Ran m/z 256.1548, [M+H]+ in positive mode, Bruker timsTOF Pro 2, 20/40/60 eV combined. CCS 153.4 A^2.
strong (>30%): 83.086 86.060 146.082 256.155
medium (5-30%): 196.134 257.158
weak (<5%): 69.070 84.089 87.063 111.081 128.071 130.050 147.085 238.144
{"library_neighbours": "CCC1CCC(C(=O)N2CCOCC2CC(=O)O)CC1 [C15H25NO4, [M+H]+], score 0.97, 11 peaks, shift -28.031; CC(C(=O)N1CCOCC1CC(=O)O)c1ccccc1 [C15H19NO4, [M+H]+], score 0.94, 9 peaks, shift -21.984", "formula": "C13H21NO4", "precursor_ion": "C13H22NO4+", "fragments": "238.144 C13H20NO3+; 196.134 C11H18NO2+; 146.082 C6H12NO3+; 86.060 C4H8NO+; 83.086 C6H11+", "rdbe": "4", "groups": "carboxylic acid; amide; morpholine", "smiles": "C=C(C)CC(C)C(=O)N1CCOCC1CC(=O)O"}
